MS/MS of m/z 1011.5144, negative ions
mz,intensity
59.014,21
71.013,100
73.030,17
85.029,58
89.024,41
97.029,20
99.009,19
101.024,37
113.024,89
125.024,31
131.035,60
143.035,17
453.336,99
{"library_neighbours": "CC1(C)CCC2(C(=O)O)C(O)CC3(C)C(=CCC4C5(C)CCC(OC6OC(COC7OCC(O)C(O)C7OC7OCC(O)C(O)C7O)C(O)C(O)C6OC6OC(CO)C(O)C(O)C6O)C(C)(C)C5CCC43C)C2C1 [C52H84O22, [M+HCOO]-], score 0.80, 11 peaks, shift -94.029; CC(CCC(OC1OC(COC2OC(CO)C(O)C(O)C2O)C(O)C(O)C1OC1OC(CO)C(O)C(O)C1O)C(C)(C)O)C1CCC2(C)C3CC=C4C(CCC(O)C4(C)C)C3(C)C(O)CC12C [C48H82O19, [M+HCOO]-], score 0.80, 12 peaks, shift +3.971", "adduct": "[M-H]-", "formula": "C51H80O20", "diagnostic_ions": "113.024 = hexuronic-acid or hexose ring fragment; 59.014 = acetate or sugar cross-ring ion", "class": "Prenol lipids / Terpene glycosides", "smiles": "C=C1CCC2(C(=O)O)CCC3(C)C(=CCC4C5(C)CCC(OC6OC(COC7OCC(O)C(OC8OCC(O)C(O)C8O)C7O)C(OC7OCC(O)C(O)C7O)C(O)C6O)C(C)(C)C5CCC43C)C2C1C", "instrument": "Orbitrap ID-X", "collision_energy": "45% (normalized)"}
